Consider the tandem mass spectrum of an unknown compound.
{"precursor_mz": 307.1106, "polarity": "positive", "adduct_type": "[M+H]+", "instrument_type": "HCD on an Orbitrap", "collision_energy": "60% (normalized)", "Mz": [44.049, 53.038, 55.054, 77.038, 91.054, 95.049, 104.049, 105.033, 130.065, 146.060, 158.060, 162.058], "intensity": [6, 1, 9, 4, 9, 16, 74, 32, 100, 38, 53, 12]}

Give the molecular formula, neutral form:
C15H18N2O3S
Enter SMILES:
CN(Cc1cnc(-c2ccccc2)o1)C1CCS(=O)(=O)C1
